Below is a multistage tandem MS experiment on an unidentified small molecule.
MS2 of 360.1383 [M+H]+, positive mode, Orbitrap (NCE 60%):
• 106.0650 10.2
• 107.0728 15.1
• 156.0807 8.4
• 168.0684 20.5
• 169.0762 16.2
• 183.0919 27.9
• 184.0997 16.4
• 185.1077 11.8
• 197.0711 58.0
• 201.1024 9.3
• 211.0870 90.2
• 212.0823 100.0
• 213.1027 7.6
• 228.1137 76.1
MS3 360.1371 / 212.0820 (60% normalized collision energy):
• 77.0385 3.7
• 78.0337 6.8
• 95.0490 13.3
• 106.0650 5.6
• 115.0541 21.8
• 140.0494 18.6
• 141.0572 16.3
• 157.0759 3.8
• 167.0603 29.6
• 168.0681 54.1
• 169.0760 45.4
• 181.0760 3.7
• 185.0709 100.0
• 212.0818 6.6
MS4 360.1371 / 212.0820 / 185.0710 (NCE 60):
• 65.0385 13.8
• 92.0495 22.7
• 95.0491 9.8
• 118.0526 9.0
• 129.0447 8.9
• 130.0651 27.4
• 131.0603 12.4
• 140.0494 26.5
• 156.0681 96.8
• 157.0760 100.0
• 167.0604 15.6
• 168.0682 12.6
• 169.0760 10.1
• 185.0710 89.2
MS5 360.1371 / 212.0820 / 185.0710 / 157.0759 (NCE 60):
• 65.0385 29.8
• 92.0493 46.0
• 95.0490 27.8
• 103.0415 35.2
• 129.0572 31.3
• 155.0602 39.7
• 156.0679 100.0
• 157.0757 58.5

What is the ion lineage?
C18H22N3O3S+, minus C6H12O2S gives C12H10N3O+, minus CHN gives C11H9N2O+, minus CO gives C10H9N2+
{"formula": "C18H21N3O3S", "smiles": "CN(c1ccccc1)c1ccc(C(=O)NC2CCS(=O)(=O)CC2)cn1"}
